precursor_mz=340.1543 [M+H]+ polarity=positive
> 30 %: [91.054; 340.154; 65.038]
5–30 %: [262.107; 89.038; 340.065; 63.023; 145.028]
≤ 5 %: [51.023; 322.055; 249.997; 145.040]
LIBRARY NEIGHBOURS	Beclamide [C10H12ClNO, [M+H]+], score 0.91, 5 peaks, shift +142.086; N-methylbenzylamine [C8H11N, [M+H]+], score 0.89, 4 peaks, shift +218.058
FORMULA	C20H21NO4
NEUTRAL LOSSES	C6H6 (benzene) to 262.107
DIAGNOSTIC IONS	91.054 = benzyl/tropylium
SMILES	CCOC(=O)COc1cccc2c1CCN(Cc1ccccc1)C2=O
INSTRUMENT	Orbitrap ID-X, MSn scans merged into one pseudo-MS2
COLLISION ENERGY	NCE 20/40/45/60 merged
